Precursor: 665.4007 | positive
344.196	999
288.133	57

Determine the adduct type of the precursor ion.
[2M+Na]+
Predicted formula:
C17H27N3O3
Functional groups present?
ester, amide, methoxy, pyrazole
What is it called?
methyl 1-(1-tert-butyl-1H-pyrazole-4-amido)-4-methylcyclohexane-1-carboxylate
SMILES:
COC(=O)C1(NC(=O)c2cnn(C(C)(C)C)c2)CCC(C)CC1
MS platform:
Bruker timsTOF Pro 2
CE:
60 eV
CCS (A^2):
274.9
